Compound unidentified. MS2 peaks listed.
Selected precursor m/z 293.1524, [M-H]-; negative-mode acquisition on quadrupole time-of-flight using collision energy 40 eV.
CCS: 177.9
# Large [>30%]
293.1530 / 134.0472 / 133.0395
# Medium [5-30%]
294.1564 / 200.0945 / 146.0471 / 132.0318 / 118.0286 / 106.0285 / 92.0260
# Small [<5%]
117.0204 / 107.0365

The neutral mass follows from [M-H]- as 293.1524 + 1.0073 = 294.1597 Da.
The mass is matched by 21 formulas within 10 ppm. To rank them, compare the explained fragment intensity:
C16H18N6 +1.3 ppm, 96%
C13H19FN6O -2.6 ppm, 96%
C9H23N6O3P +9.4 ppm, 56%
Tied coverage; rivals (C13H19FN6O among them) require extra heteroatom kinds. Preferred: C16H18N6, +1.3 ppm, RDBE 11.
Product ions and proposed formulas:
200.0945 C10H10N5-, loss of C6H7N
146.0471 C6H4N5-, loss of C10H13N
134.0472 C5H4N5-, loss of C11H13N; deprotonated adenine
133.0395 C5H3N5-, loss of C11H14N
132.0318 C5H2N5-, loss of C11H15N
118.0286 C5H2N4-, loss of C11H15N2
117.0204 C5HN4-, loss of C11H16N2
Putative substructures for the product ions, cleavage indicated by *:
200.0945 *CCC(C*)CNc1ncnc2nc[nH]c12
146.0471 *CNc1ncnc2nc[nH]c12
134.0472 *Nc1ncnc2nc[nH]c12
133.0395 *Nc1ncnc2nc[nH]c12
Best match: c1ccc(N2CCC(CNc3ncnc4nc[nH]c34)C2)cc1 [C16H18N6]
